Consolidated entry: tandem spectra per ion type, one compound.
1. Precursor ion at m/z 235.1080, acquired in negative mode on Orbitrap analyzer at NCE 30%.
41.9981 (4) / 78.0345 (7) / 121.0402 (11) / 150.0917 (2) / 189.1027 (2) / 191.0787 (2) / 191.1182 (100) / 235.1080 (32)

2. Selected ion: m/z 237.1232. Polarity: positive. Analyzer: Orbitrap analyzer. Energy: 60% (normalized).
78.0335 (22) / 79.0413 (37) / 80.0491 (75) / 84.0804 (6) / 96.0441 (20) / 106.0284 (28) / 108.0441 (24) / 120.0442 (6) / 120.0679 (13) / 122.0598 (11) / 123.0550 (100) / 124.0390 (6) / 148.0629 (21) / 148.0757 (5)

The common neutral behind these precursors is 236.1153 from 235.1080 as [M-H]-; 236.1159 from 237.1232 as [M+H]+.
{"formula": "C12H16N2O3", "fragments": "from the [M+H]+ precursor, 123.0550 C6H7N2O+; 108.0441 C6H6NO+; 106.0284 C6H4NO+; 80.0491 C5H6N+; 79.0413 C5H5N+", "smiles": "CC(C)C(C)(NC(=O)c1cccnc1)C(=O)O"}
